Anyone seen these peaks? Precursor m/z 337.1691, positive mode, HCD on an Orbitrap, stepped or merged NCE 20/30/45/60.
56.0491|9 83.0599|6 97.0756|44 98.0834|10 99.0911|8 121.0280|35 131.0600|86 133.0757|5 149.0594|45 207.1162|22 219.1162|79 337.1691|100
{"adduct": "[M+H]+", "formula": "C16H24N4O2S", "smiles": "CCCCS(=O)(=O)N1CCN(Cc2nc3ccccc3[nH]2)CC1"}
